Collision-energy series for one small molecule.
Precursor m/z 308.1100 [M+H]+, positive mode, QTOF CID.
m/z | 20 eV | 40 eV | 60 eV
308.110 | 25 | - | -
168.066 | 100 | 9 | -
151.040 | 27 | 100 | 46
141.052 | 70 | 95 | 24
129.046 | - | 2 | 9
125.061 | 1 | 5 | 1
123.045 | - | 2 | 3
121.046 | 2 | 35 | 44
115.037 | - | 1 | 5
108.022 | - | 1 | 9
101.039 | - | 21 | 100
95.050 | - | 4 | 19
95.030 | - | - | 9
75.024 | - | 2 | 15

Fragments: 168.066 C8H10NO3+, 151.040 C8H7O3+, 141.052 C8H7F2+
Formula: C16H15F2NO3
Smiles: COc1ccc(C(=O)NC(C)c2ccc(F)cc2F)c(O)c1
